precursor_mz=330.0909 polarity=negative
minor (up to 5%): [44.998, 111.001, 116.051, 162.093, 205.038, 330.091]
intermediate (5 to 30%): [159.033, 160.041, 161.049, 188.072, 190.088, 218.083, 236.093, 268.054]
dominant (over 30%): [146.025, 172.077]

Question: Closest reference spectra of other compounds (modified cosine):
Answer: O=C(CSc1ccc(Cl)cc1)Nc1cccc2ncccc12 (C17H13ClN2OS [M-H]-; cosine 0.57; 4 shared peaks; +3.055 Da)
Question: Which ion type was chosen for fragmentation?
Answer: [M-H]-
Question: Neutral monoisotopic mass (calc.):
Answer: 331.0975
Question: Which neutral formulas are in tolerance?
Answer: C11H24Cl2N3O2P (-0.4 ppm), C9H20ClFN5O3P (+1.6 ppm), C18H18ClNO3 (+2.0 ppm), C16H20ClF2NS (+2.6 ppm); 34 CHNOPSFCl formulas within 5 ppm
Question: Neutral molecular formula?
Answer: C18H18ClNO3
Question: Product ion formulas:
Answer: 268.054 C16H11ClNO-; 218.083 C12H12NO3-; 190.088 C11H12NO2-; 188.072 C11H10NO2-; 172.077 C11H10NO-; 161.049 C9H7NO2-; 160.041 C9H6NO2-; 146.025 C8H4NO2-
Question: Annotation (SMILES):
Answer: c1(C(=O)c2ccccc2C(=O)NC(CC)CO)ccc(Cl)cc1
Question: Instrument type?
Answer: Orbitrap ID-X
Question: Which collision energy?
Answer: NCE 30
